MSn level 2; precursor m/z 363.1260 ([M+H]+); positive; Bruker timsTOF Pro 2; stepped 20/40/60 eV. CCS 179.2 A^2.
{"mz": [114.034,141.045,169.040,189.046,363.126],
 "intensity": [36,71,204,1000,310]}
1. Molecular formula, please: C20H15FN4O2
2. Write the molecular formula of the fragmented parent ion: C20H16FN4O2+
3. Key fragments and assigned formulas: 189.046 C10H6FN2O+, 169.040 C10H5N2O+, 141.045 C9H5N2+
4. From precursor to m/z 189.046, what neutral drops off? C10H10N2O
5. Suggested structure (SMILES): C(CNC(=O)C(=O)Nc1cnc2c(F)cccc2c1)c1ccc(C#N)cc1
